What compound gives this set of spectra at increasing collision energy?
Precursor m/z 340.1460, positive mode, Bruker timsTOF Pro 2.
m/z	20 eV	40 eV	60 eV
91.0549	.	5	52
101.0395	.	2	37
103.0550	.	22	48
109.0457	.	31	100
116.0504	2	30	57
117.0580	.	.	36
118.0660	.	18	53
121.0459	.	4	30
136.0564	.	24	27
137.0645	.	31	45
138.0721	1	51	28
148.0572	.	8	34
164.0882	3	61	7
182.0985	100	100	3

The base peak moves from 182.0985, C10H13FNO+, at the lowest energy to 109.0457, C7H6F+, at the highest.
Question: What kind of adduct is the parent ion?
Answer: [M+H]+
Question: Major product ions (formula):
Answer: 182.0985 C10H13FNO+, 164.0882 C10H11FN+, 148.0572 C9H7FN+, 138.0721 C8H9FN+, 137.0645 C8H8FN+, 136.0564 C8H7FN+, 121.0459 C8H6F+, 109.0457 C7H6F+
Question: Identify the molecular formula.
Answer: C19H18FN3O2
Question: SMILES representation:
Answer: N#Cc1ccc(CNC(=O)N2CCOC(c3ccccc3F)C2)cc1
